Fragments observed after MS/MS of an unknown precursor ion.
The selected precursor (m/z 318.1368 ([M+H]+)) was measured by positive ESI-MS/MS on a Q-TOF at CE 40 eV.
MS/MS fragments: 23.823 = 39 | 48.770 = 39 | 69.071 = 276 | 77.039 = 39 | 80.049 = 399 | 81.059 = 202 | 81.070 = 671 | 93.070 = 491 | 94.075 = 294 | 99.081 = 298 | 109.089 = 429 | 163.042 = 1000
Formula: C14H23NO5S
Name: rac-(3aR,6aR)-2-[(oxan-4-yl)methanesulfonyl]-octahydrocyclopenta[c]pyrrole-3a-carboxylic acid
Smiles: C12(C(=O)O)CCCC1CN(S(=O)(=O)CC1CCOCC1)C2
